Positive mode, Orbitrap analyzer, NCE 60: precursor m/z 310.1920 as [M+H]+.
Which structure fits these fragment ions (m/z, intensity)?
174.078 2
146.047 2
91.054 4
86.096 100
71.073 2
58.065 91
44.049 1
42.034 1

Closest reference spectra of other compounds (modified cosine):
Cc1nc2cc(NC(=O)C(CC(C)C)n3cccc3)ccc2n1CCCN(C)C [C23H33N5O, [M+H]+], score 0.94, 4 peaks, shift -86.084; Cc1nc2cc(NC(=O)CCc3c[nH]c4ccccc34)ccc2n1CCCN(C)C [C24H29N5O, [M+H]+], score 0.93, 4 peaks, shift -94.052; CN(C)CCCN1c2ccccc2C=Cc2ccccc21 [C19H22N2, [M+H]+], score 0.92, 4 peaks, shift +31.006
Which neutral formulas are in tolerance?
C11H25ClFN7 (+1.0 ppm), C16H24FN3O2 (-1.7 ppm), C19H23N3O (+2.0 ppm), C9H24FN9S (-3.9 ppm); 8 CHNOPSFCl formulas within 5 ppm
Which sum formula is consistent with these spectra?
C19H23N3O
Ion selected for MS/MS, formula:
C19H24N3O+
Note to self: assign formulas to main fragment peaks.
91.054 C7H7+; 86.096 C5H12N+; 58.065 C3H8N+
Assigned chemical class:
Indazoles
Propose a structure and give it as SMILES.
c1ccc2c(OCCCN(C)C)nn(Cc3ccccc3)c2c1
Compound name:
Benzydamine
